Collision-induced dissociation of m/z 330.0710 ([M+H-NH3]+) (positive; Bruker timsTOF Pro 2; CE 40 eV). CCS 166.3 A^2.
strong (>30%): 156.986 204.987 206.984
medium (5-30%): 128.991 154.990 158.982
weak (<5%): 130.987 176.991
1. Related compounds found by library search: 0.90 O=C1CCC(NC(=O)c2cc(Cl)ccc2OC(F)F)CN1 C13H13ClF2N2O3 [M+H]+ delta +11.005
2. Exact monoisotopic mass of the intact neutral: 346.0896
3. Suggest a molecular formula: C15H17ClF2N2O3
4. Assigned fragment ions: 204.987 C8H4ClF2O2+, 154.990 C7H4ClO2+, 128.991 C6H3ClF+
5. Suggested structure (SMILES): c1(OC(F)F)ccc(Cl)cc1C(=O)N(C)C1(C(N)=O)CCCC1
